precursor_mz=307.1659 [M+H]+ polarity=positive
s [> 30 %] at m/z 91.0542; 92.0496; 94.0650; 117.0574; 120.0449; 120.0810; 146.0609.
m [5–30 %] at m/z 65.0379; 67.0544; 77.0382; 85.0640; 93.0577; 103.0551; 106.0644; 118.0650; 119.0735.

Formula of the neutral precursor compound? C16H22N2O4. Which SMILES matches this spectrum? CNC(=O)c1ccc(NC(=O)C(C)OCC2CCCO2)cc1. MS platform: Bruker timsTOF Pro 2. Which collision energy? 60 eV. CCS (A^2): 178.8.
